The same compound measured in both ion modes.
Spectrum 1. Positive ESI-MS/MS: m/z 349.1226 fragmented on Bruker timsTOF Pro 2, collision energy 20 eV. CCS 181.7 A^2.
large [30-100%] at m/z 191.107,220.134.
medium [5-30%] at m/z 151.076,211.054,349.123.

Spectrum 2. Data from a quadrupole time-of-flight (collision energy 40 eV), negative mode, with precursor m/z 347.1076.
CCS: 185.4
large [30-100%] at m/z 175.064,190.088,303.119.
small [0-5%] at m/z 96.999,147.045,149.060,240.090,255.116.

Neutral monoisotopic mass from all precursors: 348.1153 from 349.1226 as [M+H]+, 348.1149 from 347.1076 as [M-H]-.
Formula: C17H20N2O4S
Fragments: from the [M-H]- precursor, 303.119 C16H19N2O2S-, 190.088 C11H12NO2-, 175.064 C10H9NO2-, 149.060 C9H9O2-
Smiles: COc1ccc(C2CCCN2Cc2nc(C(=O)O)cs2)cc1OC
